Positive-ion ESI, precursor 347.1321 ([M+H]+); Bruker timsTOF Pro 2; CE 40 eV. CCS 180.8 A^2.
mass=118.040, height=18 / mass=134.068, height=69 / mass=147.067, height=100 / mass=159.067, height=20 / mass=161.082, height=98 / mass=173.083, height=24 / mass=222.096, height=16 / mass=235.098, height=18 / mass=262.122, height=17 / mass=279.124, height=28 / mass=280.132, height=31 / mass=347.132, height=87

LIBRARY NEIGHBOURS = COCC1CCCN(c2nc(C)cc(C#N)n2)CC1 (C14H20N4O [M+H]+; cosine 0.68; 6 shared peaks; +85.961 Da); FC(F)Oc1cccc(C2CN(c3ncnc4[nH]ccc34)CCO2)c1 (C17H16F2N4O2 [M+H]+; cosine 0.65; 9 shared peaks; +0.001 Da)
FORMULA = C17H16F2N4O2
RDBE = 11
GROUPS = benzene ring, morpholine, pyrimidine
SMILES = FC(F)Oc1ccc(C2CN(c3ncnc4[nH]ccc34)CCO2)cc1
NAME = 2-[4-(difluoromethoxy)phenyl]-4-{7H-pyrrolo[2,3-d]pyrimidin-4-yl}morpholine
